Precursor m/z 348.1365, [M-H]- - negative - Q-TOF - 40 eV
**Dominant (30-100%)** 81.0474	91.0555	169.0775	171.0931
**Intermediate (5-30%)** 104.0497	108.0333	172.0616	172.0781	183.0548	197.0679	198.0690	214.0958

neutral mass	349.1426
precursor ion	C20H18N3O3-
fragments	171.0931 C11H11N2-, 169.0775 C11H9N2-, 108.0333 C5H4N2O-, 91.0555 C7H7-, 81.0474 C4H5N2-
formula	C20H19N3O3
rdbe	13
groups	carboxylic acid, amide, benzene ring, pyrazole
smiles	c1cccc(Cn2ncc(C(=O)NCc3cccc(C(=O)O)c3)c2C)c1
